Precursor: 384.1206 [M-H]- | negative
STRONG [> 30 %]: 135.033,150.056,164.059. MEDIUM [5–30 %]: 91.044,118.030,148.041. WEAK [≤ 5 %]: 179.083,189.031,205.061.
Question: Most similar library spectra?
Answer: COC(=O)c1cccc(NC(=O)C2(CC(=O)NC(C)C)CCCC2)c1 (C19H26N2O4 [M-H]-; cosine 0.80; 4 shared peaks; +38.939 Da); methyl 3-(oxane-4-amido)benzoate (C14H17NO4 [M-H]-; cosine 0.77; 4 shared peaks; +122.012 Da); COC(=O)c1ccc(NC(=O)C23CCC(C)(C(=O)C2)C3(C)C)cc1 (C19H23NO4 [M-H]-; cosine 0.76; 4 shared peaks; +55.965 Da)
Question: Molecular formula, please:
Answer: C19H19N3O6
Question: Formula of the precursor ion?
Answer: C19H18N3O6-
Question: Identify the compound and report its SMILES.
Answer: CNC(=O)c1ccc(OC)c(NC(=O)C(=O)Nc2ccc(C(=O)OC)cc2)c1
Question: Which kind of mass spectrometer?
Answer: Bruker timsTOF Pro 2
Question: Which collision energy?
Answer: 40 eV
Question: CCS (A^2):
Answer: 202.5
